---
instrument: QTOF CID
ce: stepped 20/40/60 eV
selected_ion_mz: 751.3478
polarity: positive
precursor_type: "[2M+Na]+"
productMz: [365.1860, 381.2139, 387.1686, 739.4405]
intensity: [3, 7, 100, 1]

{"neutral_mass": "364.1787", "formula": "C22H24N2O3"}
